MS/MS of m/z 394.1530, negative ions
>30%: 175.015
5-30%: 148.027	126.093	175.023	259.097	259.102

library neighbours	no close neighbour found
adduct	[M+Cl]-
candidate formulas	C19H25N3O4 (-2.5 ppm), C19H31ClFNS (-3.8 ppm), C22H24F3N (-6.9 ppm); 48 CHNOPSFCl formulas within 10 ppm
formula	C19H25N3O4
fragments	175.015 C8H3N2O3-; 126.093 C7H12NO-
rdbe	9
smiles	CCC(C)C(=O)N1CCCC(C(=O)Nc2ccc3c(c2)oc(=O)n3C)C1
name	N-(3-methyl-2-oxo-2,3-dihydro-1,3-benzoxazol-6-yl)-1-(2-methylbutanoyl)piperidine-3-carboxamide
instrument	Bruker timsTOF Pro 2
collision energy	60 eV
ccs	199.2
